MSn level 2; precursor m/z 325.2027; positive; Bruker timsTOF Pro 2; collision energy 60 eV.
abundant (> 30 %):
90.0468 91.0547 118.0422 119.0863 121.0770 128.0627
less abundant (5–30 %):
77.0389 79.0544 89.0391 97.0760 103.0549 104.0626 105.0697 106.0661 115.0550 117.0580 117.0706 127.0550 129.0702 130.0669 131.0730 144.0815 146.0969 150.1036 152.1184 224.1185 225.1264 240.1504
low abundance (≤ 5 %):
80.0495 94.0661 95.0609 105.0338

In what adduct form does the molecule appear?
[M+H]+
Give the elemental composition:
C19H24N4O
What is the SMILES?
C(=O)(NC1CC1)c1ccc(CN(C)c2cc(C)nc(CC)n2)cc1
